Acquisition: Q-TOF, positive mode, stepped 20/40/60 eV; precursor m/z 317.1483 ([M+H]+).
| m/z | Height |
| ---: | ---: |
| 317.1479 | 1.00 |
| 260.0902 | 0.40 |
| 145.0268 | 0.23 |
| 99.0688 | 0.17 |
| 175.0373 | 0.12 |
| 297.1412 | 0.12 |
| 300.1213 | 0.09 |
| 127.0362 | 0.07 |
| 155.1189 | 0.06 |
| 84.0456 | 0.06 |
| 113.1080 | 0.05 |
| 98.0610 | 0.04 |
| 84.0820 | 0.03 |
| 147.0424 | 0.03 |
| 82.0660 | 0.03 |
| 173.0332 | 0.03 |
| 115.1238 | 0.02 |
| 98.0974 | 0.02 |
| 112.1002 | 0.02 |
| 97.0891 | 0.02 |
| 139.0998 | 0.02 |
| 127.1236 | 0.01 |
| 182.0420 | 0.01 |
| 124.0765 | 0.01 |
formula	C15H19F3N2O2
smiles	CC1CN(C(=O)COc2ccc(C(F)(F)F)cc2)CC(C)N1
name	1-(3,5-dimethylpiperazin-1-yl)-2-[4-(trifluoromethyl)phenoxy]ethan-1-one
